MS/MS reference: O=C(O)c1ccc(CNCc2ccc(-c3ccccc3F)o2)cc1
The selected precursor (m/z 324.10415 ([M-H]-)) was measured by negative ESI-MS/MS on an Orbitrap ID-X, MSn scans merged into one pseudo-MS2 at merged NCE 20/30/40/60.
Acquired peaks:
s [30-100%]	41.00304 161.04006 324.10361 [C19H15FNO3-]
m [5-30%]	133.04523 [C9H6F-] 141.03461 280.11270 [C18H15FNO-]
w [0-5%]	65.00321 [C4HO-] 95.03026 [C6H4F-]
